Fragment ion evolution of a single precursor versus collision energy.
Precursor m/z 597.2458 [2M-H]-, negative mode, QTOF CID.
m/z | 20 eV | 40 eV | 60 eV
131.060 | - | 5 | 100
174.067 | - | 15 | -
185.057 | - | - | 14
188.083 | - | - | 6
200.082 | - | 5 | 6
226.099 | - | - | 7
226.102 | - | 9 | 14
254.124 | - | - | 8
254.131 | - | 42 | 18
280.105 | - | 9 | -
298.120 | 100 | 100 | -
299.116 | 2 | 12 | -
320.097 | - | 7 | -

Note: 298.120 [C16H16N3O3-] is the top peak at low CE, replaced by 131.060 [C8H7N2-] once the energy is high.
What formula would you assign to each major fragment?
298.120 C16H16N3O3-, 254.131 C15H16N3O-, 174.067 C9H8N3O-, 131.060 C8H7N2-
Determine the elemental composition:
C16H17N3O3
What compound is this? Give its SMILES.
Cc1cn2cc(C(=O)NC3CC3C3CC3C(=O)O)ccc2n1
